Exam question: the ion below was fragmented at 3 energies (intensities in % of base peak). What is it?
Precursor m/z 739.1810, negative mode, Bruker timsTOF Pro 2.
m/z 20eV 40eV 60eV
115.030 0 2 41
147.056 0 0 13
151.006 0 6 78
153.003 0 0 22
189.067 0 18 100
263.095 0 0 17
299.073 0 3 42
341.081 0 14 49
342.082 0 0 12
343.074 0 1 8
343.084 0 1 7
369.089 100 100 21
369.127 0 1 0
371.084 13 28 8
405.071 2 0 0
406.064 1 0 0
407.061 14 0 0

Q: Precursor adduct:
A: [2M-H]-
Q: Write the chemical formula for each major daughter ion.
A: 189.067 C10H9N2O2-, 147.056 C8H7N2O-
Q: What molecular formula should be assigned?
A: C17H15ClN6O2
Q: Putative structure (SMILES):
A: CC(=O)Nc1cc(NC(=O)c2ccc(-n3cnnn3)cc2Cl)ccc1C
